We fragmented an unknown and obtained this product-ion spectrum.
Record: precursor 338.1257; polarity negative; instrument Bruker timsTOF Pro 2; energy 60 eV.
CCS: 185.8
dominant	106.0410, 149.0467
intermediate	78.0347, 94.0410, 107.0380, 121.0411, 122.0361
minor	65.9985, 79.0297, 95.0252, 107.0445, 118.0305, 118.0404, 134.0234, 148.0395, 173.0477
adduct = [M-H]-
neutral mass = 339.1331
fragments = 149.0467 C6H5N4O-; 122.0361 C5H4N3O-; 106.0410 C5H4N3-
formula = C17H17N5O3
smiles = COc1ccc(N2CC(Nc3ncnc4onc(C)c34)CC2=O)cc1
